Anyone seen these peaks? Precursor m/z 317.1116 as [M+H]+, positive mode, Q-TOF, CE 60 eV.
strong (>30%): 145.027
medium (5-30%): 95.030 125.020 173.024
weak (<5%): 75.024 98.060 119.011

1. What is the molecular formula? C14H15F3N2O3
2. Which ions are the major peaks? 145.027 C7H4F3+; 125.020 C7H3F2+; 95.030 C6H4F+
3. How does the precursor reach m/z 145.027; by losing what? C7H12N2O3
4. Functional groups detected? amide; alcohol; benzene ring; piperidine; aryl fluoride
5. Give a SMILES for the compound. NC(=O)C1(O)CCN(C(=O)c2ccc(F)c(C(F)F)c2)CC1
